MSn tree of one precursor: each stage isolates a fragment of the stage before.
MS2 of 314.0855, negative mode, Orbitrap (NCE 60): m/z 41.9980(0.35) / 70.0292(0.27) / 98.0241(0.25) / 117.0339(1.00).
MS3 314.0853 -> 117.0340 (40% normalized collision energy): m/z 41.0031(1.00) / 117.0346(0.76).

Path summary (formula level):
C17H16NO3S- -(C9H11NO2S)-> C8H5O-
Q: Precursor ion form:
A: [M-H]-
Q: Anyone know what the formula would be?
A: C17H17NO3S
Q: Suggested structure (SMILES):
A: OC(C)(CNC(=O)c1cc2ccccc2o1)Cc1ccsc1
